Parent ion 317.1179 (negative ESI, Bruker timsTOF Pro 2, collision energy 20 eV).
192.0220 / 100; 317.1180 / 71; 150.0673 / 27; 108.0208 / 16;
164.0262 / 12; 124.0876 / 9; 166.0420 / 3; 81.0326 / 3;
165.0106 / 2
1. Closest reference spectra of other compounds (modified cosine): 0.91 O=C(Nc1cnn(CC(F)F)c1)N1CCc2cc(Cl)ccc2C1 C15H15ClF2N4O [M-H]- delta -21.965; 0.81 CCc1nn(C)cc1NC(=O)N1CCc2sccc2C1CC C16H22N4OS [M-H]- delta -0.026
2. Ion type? [M-H]-
3. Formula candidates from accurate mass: C16H19ClN4O (+1.4 ppm), C16H21F3OS (-4.2 ppm), C11H25ClFN2O3P (-7.4 ppm), C13H22F4O2S (-7.8 ppm); 58 CHNOPSFCl formulas within 10 ppm
4. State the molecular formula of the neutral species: C16H19ClN4O
5. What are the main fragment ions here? 192.0220 C10H7ClNO-, 150.0673 C7H8N3O-, 124.0876 C6H10N3-, 108.0208 C4H2N3O-
6. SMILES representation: CC(C)n1cc(NC(=O)N2CCc3ccc(Cl)cc3C2)cn1
7. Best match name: 7-chloro-N-[1-(propan-2-yl)-1H-pyrazol-4-yl]-1,2,3,4-tetrahydroisoquinoline-2-carboxamide
